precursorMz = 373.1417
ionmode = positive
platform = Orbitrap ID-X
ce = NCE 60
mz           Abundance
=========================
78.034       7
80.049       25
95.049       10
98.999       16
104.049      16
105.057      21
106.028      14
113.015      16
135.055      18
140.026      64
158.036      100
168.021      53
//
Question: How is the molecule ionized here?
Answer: [M+H]+
Question: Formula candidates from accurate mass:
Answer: C17H17FN6O3 (-0.5 ppm), C19H21ClN4O2 (-2.4 ppm), C14H23F3N2O4S (+3.7 ppm); 58 CHNOPSFCl formulas within 5 ppm
Question: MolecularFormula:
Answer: C19H21ClN4O2
Question: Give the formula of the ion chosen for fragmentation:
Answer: C19H22ClN4O2+
Question: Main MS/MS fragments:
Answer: 168.021 C8H7ClNO+, 140.026 C7H7ClN+, 80.049 C5H6N+
Question: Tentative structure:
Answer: CNc1ccc(Cl)c(C(=O)NC2CCN(C(=O)c3ccncc3)CC2)c1
